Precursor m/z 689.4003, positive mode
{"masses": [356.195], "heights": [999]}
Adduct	[2M+Na]+
Formula	C18H27N3O3
Precursor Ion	C36H54N6NaO6+
Instrument	Bruker timsTOF Pro 2
Collision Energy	20 eV
Ccs	252.8
